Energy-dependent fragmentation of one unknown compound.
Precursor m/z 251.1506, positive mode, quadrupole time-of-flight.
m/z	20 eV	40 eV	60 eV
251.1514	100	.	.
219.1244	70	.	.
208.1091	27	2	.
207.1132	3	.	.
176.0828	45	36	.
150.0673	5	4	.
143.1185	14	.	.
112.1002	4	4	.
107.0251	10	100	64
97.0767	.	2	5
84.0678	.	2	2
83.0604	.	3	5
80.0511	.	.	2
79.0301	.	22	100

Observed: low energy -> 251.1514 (C12H19N4O2+) base peak; high energy -> 79.0301 (C4H3N2+) base peak.
Name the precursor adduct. [M+H]+
Which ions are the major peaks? 219.1244 C11H15N4O+, 208.1091 C10H14N3O2+, 176.0828 C9H10N3O+, 143.1185 C7H15N2O+, 107.0251 C5H3N2O+, 79.0301 C4H3N2+
Neutral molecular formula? C12H18N4O2
SMILES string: COCCN1CCN(C(=O)c2cncnc2)CC1
